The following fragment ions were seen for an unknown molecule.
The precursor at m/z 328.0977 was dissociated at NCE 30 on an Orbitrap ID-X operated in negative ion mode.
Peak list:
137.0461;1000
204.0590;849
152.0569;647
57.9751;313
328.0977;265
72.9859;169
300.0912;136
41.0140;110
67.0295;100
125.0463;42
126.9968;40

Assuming [M-H]-, what neutral mass results? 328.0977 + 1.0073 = 329.1050 Da.
We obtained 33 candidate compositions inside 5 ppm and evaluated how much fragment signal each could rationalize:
C11H13F2N7O3 +0.6 ppm, 85%
C12H17FN5O3P -1.0 ppm, 85%
C13H17ClFN5O2 -1.5 ppm, 86%
C14H15N7OS -2.7 ppm, 100%
C8H14F3N7O4 -2.9 ppm, 85%
Preferred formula C14H15N7OS -- -2.7 ppm, RDBE 11, strongest fragment support.
Fragment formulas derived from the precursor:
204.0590 C10H10N3S-, loss of C4H4N4O
126.9968 C4H3N2OS-, loss of C10H11N5
125.0463 C4H5N4O-, loss of C10H9N3S
Candidate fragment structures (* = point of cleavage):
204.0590 *Nc1nnc(CCc2ccccc2)s1
125.0463 *C(=O)C(C)n1cnnn1
The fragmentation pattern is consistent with CC(C(=O)Nc1nnc(CCc2ccccc2)s1)n1cnnn1, formula C14H15N7OS.
